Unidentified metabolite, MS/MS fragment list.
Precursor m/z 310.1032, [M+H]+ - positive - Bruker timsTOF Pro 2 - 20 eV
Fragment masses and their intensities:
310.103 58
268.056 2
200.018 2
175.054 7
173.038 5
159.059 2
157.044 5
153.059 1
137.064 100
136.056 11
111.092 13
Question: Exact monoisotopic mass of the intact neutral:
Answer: 309.0947
Question: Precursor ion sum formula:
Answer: C14H17FN3O2S+
Question: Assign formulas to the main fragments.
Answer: 136.056 C8H7FN+, 111.092 C6H11N2+
Question: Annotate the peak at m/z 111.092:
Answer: C6H11N2+
Question: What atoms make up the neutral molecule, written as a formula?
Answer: C14H16FN3O2S
Question: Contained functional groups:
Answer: aniline nitrogen; sulfonamide; benzene ring; imidazole; aryl fluoride
Question: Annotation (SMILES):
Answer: CC(C)n1cnc(S(=O)(=O)N2CCc3c(F)cccc32)c1
